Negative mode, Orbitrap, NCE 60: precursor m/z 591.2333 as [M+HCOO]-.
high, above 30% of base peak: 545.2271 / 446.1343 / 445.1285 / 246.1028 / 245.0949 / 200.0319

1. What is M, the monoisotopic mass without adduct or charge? 546.2355
2. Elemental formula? C30H29F3N6O
3. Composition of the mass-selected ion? C31H30F3N6O3-
4. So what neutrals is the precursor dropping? CH2O2 (formic acid from the adduct) to 545.2271
5. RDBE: 18
6. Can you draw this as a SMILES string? CCc1ccc(C(=O)Nc2cc(CN3CCN(C)CC3)cc(C(F)(F)F)c2)cc1C#Cc1cnc2ccnn2c1
